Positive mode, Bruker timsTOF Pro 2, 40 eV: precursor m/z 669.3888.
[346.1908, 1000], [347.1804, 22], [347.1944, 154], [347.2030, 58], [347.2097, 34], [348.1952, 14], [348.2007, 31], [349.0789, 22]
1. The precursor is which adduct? [2M+Na]+
2. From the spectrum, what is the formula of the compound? C20H25N3O
